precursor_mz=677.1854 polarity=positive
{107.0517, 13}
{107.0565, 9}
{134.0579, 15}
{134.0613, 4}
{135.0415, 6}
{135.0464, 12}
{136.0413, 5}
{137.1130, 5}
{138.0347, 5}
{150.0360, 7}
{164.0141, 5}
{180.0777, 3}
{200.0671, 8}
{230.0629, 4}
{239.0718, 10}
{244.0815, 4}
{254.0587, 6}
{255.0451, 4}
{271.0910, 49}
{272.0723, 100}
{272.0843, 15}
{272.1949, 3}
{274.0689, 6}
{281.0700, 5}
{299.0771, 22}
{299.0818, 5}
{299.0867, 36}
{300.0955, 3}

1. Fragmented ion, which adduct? [2M+H]+
2. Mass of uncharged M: 338.0878
3. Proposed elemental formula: C16H13F3N2O3
4. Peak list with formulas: 272.0723 C15H11FNO3+; 164.0141 C8H3FNO2+; 138.0347 C7H5FNO+
5. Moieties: amide, benzene ring, aryl fluoride
6. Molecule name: 5-{2-[3-(difluoromethoxy)phenyl]acetamido}-2-fluorobenzamide
7. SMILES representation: NC(=O)c1cc(NC(=O)Cc2cccc(OC(F)F)c2)ccc1F
8. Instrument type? Bruker timsTOF Pro 2
9. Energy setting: 60 eV
10. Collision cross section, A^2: 233.3
